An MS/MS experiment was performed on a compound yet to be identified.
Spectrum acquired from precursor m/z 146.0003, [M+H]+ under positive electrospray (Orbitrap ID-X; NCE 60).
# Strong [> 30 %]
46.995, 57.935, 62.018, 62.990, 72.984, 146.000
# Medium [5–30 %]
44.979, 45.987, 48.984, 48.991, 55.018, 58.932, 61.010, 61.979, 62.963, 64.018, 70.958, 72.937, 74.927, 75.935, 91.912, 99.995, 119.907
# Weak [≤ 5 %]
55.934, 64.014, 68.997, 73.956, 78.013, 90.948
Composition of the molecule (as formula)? C5H4ClNO2. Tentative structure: O=c1cc(O)c(Cl)c[nH]1. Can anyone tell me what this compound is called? Gimeracil.
